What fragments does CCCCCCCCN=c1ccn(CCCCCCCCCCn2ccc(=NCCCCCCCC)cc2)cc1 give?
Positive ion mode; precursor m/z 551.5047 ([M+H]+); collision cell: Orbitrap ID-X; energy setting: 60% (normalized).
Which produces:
Product m/z	rel_int
345.3262	1.00
207.1857	0.88
233.2011	0.36
107.0603	0.31
247.2166	0.22
303.2796	0.19
261.2323	0.16
95.0603	0.15
108.0681	0.13
275.2480	0.13
135.0917	0.11
121.0759	0.10
289.2638	0.10
122.0837	0.10
317.2949	0.07
55.0541	0.06
